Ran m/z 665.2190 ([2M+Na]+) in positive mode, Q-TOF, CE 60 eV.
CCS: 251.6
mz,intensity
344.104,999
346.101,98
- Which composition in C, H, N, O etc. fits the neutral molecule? C15H19N3O3S
- Any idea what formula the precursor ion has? C30H38N6NaO6S2+
